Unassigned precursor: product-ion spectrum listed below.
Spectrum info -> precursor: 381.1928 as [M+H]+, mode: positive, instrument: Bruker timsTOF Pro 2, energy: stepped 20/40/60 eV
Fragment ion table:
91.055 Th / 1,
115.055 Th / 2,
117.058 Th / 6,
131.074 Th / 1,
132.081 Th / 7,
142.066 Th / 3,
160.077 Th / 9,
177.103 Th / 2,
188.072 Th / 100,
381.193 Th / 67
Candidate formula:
C21H24N4O3
In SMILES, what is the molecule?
CN1C(=O)CCc2cc(C(=O)NCc3cccc(N4CCOCC4)n3)ccc21
